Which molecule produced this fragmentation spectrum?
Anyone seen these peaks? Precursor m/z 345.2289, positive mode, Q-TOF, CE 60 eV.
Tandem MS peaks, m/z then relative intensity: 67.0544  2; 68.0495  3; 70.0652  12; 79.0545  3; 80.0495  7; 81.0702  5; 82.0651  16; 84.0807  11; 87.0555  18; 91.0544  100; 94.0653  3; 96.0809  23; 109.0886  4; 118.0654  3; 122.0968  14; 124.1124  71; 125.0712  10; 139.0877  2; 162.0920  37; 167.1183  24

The [M+H]+ assignment implies a neutral mass of 345.2289 - 1.0073 = 344.2216 Da.
23 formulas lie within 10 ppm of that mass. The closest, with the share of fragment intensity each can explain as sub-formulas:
C19H28N4O2 +1.2 ppm, 99%
C16H29FN4O3 -2.2 ppm, 89%
C17H33N2O3P -3.6 ppm, 89%
C12H25FN10O +5.6 ppm, 99%
C16H32N4O2S -8.6 ppm, 89%
Tie-break: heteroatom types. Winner C19H28N4O2 (+1.2 ppm, RDBE 8); runner-up C12H25FN10O needs more element kinds.
Here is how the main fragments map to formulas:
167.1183 C9H15N2O+, loss of C10H14N2O
162.0920 C10H12NO+, loss of C9H17N3O
124.1124 C8H14N+, loss of C11H15N3O2
96.0809 C6H10N+, loss of C13H19N3O2
91.0544 C7H7+, loss of C12H22N4O2; benzyl/tropylium
87.0555 C3H7N2O+, loss of C16H22N2O
82.0651 C5H8N+, loss of C14H21N3O2
Substructures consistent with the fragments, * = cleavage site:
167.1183 *C(=O)NC1CCN(C2CC2)CC1
162.0920 *CCNC(=O)Cc1ccccc1
124.1124 *C1CCN(C2CC2)CC1
91.0544 *Cc1ccccc1
Structure: O=C(Cc1ccccc1)NCCNC(=O)NC1CCN(C2CC2)CC1 (C19H28N4O2).
